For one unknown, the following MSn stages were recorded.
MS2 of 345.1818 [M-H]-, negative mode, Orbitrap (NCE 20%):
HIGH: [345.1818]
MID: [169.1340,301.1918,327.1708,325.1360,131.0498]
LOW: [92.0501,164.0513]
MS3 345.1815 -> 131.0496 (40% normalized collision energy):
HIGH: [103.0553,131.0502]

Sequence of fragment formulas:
C19H25N2O4- -(C10H18N2O3)-> C9H7O-
1. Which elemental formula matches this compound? C19H26N2O4
2. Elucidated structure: C1(NC(=O)C(C)C)CCCN(C(=O)CCc2ccccc2C(=O)O)C1
